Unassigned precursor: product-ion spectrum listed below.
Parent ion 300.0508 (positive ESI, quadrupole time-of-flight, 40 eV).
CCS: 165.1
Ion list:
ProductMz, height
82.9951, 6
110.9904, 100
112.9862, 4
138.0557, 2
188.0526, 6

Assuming [M+H]+, what neutral mass results? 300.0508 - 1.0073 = 299.0435 Da.
formula_candidates=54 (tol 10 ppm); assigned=C13H11F2NO3S; error=+2.5 ppm; rdbe=8
Interpreting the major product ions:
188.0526 C11H10NS+, loss of C2H2F2O3
110.9904 C5H3OS+, loss of C8H9F2NO2
82.9951 C4H3S+, loss of C9H9F2NO3
Structural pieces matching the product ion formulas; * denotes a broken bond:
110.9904 *C(=O)c1ccsc1
82.9951 *c1ccsc1
This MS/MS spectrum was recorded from COc1ccc(NC(=O)c2ccsc2)cc1OC(F)F, which has the formula C13H11F2NO3S.
